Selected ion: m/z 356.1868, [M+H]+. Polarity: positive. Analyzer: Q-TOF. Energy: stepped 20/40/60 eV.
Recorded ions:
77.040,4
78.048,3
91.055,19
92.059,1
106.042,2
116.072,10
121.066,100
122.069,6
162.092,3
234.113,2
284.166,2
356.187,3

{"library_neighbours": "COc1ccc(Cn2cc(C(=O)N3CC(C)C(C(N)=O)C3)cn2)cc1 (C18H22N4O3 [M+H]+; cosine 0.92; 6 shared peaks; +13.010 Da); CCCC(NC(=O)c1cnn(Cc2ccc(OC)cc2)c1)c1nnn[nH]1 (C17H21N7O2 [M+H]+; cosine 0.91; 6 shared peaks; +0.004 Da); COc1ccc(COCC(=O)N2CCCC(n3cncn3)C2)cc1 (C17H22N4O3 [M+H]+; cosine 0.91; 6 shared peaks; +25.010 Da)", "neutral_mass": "355.1784", "candidate_formulas": "C15H31Cl2N3O2 (+0.5 ppm), C12H27FN5O4P (+3.0 ppm), C21H25NO4 (+3.3 ppm); 43 CHNOPSFCl formulas within 10 ppm", "formula": "C21H25NO4", "fragments": "162.092 C10H12NO+, 121.066 C8H9O+, 116.072 C5H10NO2+, 91.055 C7H7+, 77.040 C6H5+", "smiles": "COc1cccc(COC(C)C(=O)N2CCOc3ccc(C)cc3C2)c1"}
